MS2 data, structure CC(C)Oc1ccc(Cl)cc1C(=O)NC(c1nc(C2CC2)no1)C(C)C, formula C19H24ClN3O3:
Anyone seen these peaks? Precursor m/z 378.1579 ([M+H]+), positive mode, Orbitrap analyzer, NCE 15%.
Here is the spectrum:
```
    m/z=72.081 ab=11 label=C4H10N+
    m/z=154.990 ab=12 label=C7H4ClO2+
    m/z=165.102 ab=8 label=C9H13N2O+
    m/z=182.129 ab=33 label=C9H16N3O+
    m/z=197.036 ab=100 label=C10H10ClO2+
    m/z=226.063 ab=7 label=C11H13ClNO2+
    m/z=336.111 ab=79 label=C16H19ClN3O3+
    m/z=378.157 ab=18 label=C19H25ClN3O3+
```
